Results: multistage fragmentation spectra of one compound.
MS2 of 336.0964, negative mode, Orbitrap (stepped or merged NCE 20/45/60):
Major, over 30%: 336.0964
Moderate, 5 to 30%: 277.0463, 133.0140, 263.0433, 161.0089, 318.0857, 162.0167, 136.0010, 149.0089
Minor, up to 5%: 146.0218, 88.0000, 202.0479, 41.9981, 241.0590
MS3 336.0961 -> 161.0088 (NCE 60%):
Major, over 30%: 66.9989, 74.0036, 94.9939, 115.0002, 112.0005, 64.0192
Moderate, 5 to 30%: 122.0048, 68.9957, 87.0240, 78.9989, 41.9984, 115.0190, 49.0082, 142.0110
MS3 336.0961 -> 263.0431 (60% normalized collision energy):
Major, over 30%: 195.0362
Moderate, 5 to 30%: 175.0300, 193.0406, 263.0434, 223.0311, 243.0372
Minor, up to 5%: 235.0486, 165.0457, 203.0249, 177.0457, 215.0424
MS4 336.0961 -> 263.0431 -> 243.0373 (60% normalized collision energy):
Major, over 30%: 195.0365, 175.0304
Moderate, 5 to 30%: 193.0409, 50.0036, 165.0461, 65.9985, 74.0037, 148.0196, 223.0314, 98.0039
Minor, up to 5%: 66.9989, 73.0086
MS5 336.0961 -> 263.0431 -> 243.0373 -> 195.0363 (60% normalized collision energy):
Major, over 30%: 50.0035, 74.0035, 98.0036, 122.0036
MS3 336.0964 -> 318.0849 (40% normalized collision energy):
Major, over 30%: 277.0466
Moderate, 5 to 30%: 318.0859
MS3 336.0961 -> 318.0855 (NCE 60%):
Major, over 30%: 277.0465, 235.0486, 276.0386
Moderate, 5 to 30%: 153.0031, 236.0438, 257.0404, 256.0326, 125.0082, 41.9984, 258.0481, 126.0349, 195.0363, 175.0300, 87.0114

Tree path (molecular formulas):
C16H13F3N3O2- -(H2O)-> C16H11F3N3O-
C16H13F3N3O2- -(H2O)-> C16H11F3N3O-
Question: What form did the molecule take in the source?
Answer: [M-H]-
Question: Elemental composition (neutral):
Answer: C16H14F3N3O2
Question: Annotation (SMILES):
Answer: O=C(c1cc(C(F)(F)F)c[nH]c1=O)N(Cc1ccccn1)C1CC1
